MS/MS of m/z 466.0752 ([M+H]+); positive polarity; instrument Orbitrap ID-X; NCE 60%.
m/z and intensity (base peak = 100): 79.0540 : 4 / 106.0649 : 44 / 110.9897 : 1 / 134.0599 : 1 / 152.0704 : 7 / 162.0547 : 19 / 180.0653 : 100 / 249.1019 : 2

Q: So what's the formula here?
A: C23H20BrN3O3
Q: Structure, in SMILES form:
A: O=C(NCc1ccc(NC(=O)c2cc3c([nH]c2=O)CCC3)cc1)c1ccc(Br)cc1
